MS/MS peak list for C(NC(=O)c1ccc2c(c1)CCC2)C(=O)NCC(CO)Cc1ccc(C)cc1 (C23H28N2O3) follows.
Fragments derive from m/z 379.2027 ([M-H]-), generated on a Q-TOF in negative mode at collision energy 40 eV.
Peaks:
ABUNDANT (> 30 %): 217.099; 174.092; 200.073
LESS ABUNDANT (5–30 %): 147.081; 379.203; 156.082; 117.071; 261.122
Collision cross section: 200.6
